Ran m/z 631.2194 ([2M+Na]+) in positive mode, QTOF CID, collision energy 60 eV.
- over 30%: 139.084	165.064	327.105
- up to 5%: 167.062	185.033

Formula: C12H15F3N4O2
Precursor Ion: C24H30F6N8NaO4+
Groups: amide, urea, pyridine, trifluoromethyl
Smiles: CC(C)(CNC(=O)Nc1cc(C(F)(F)F)ccn1)C(N)=O
